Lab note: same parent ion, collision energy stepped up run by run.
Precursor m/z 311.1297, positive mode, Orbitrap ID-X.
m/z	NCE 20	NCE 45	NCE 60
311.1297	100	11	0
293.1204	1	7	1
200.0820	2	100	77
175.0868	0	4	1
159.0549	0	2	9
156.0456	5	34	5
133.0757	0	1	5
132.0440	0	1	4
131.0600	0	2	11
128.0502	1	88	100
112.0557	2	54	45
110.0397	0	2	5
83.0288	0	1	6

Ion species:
[M+H]+
Q: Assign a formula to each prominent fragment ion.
200.0820 C11H10N3O+; 112.0557 C6H7FN+
Suggest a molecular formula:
C17H15FN4O
Structure, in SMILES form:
Cc1cc(NC(=O)c2ccc(F)c(C)n2)n(-c2ccccc2)n1
